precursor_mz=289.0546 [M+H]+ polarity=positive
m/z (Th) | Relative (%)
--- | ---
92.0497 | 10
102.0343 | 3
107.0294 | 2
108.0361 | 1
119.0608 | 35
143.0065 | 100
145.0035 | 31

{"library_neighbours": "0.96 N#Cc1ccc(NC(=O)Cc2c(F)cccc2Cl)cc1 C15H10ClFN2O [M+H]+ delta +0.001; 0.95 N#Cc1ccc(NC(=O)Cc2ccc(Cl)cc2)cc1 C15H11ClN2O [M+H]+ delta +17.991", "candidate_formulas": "C17H14Cl2 (+0.2 ppm), C15H10ClFN2O (+2.6 ppm), C18H9ClN2 (+6.6 ppm), C10H19Cl2O3P (+8.5 ppm), C18H6F2N2 (-9.0 ppm); 49 CHNOPSFCl formulas within 10 ppm", "formula": "C15H10ClFN2O", "fragments": "143.0065 C7H5ClF+; 119.0608 C7H7N2+; 92.0497 C6H6N+", "smiles": "N#Cc1cccc(NC(=O)Cc2c(F)cccc2Cl)c1", "instrument": "Bruker timsTOF Pro 2", "collision_energy": "40 eV", "ccs": "166.1"}
